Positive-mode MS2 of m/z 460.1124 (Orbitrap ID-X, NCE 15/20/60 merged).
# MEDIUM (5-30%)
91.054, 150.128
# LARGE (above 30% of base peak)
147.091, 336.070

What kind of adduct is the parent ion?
[M+NH4]+
Formulas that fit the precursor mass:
C19H23ClN2O4S2 (-0.5 ppm), C20H10F4N6O2 (-3.5 ppm), C14H17F3N4O7S (+3.6 ppm); 174 CHNOPSFCl formulas within 5 ppm
Formula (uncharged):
C19H23ClN2O4S2
Which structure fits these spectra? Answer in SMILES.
CCCS(=O)(=O)N1CCCc2cc(NS(=O)(=O)Cc3ccccc3Cl)ccc21
